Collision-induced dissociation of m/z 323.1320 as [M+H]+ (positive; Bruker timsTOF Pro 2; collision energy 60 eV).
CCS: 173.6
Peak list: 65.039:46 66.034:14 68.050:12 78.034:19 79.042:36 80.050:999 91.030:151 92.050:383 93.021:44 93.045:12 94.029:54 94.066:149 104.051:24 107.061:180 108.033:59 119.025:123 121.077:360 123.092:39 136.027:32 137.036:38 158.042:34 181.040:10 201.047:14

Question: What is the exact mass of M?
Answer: 322.1241
Question: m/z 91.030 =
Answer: C5H3N2+
Question: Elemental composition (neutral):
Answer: C15H16F2N4O2
Question: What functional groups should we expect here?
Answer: urea; pyridine
Question: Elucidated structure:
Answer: CN(Cc1ccncc1)C(=O)Nc1cccc(OCC(F)F)n1
